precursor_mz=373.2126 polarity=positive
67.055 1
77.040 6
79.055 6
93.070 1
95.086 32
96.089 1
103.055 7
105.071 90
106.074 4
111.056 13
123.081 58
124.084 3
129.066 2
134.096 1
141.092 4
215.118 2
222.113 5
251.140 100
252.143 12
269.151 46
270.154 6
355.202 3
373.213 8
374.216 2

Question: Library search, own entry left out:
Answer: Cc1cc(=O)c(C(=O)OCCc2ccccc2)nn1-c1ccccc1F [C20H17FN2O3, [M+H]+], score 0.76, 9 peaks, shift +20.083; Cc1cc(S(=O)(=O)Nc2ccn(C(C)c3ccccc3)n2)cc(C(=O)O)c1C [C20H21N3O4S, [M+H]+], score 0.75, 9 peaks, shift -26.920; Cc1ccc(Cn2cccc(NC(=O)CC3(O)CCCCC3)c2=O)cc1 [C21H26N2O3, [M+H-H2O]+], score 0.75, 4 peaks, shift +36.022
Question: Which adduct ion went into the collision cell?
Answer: [M+H]+
Question: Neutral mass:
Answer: 372.2049
Question: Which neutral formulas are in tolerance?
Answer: C14H28N8O2S (-0.7 ppm), C21H28N2O4 (+1.1 ppm), C11H26F2N8O4 (+2.2 ppm), C24H30ClF (+8.9 ppm); 57 CHNOPSFCl formulas within 10 ppm
Question: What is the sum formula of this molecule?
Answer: C21H28N2O4
Question: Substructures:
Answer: carboxylic acid; amide; lactam; benzene ring
Question: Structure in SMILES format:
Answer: CC(c1ccccc1)N1CC(C(=O)NC2CCCCCC2C(=O)O)CC1=O
Question: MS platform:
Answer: Bruker timsTOF Pro 2
Question: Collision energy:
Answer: 20/40/60 eV combined
Question: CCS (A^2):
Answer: 189.8
